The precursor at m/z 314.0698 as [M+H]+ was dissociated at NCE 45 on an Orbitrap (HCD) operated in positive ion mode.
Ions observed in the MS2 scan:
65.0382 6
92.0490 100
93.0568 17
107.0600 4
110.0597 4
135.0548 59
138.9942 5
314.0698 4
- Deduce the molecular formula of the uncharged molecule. C16H12ClN3O2
- SMILES: C(NC(=O)c1c[nH]c2ccc(Cl)cc2c1=O)c1cccnc1
